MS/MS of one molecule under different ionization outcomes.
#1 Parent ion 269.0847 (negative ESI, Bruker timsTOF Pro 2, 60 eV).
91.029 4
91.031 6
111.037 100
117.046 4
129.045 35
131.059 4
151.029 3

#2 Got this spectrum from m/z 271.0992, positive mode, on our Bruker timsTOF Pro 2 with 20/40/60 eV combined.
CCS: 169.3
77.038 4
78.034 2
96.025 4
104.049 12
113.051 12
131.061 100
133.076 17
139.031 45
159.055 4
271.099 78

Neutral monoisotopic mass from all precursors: 270.0920 from 269.0847 as [M-H]-; 270.0919 from 271.0992 as [M+H]+.
- Elemental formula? C14H11FN4O
- Peak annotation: from the [M-H]- precursor, 129.045 C8H5N2-, 117.046 C7H5N2-, 111.037 C5H4FN2-, 91.029 C5H3N2-
- Any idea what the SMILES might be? O=C(Cc1c[nH]c2ncccc12)Nc1cncc(F)c1
